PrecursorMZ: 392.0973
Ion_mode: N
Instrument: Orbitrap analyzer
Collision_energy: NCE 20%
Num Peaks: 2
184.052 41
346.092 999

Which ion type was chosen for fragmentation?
[M+HCOO]-
What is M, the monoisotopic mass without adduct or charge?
347.0994
Q: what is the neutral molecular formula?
C16H12F3N5O
Parent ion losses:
CH2O2 (formic acid from the adduct) to 346.092
Count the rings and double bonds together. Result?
12
Moieties:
amide; benzene ring; pyrazole; pyrimidine; trifluoromethyl
Please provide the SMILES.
Cc1nc(C(=O)Nc2cccc(-c3ccn[nH]3)c2)cc(C(F)(F)F)n1
